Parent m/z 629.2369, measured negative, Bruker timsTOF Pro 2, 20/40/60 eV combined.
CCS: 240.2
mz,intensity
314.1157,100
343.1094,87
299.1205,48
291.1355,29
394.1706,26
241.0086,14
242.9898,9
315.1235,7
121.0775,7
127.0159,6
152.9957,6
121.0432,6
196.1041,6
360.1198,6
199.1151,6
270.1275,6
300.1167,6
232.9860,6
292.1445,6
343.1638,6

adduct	[2M-H]-
formula	C16H17N3O4
fragments	314.1157 C16H16N3O4-, 121.0775 C7H9N2-
smiles	c1c(NC(=O)c2cnn3c2CCCC3)ccc(C(=O)O)c1OC
